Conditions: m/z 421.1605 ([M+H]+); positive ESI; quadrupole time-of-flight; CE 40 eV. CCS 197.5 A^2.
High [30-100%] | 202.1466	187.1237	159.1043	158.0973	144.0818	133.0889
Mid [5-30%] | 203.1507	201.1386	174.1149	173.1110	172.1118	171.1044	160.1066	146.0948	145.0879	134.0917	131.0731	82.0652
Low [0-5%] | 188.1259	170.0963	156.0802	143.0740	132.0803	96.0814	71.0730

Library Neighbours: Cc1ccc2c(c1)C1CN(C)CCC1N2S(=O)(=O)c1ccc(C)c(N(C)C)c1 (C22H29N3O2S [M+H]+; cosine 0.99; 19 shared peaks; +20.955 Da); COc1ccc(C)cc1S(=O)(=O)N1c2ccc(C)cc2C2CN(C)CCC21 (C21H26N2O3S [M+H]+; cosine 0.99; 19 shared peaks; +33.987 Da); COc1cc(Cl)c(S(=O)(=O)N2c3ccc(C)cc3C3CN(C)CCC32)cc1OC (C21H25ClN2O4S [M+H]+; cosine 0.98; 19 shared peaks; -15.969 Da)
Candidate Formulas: C13H30ClN4O7P (-2.0 ppm), C21H25FN2O4S (+3.1 ppm), C11H29N6O7PS (-5.7 ppm), C21H28F4S2 (-8.6 ppm), C16H26FN4O6P (-9.9 ppm); 191 CHNOPSFCl formulas within 10 ppm
Formula: C21H25FN2O4S
Precursor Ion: C21H26FN2O4S+
Fragments: 202.1466 C13H18N2+, 201.1386 C13H17N2+, 174.1149 C11H14N2+, 172.1118 C12H14N+, 171.1044 C12H13N+, 159.1043 C11H13N+, 133.0889 C9H11N+, 131.0731 C9H9N+
Rdbe: 10
Smiles: O(C)c1cc(F)c(S(=O)(=O)N2c3ccc(C)cc3C3CN(C)CCC32)cc1OC
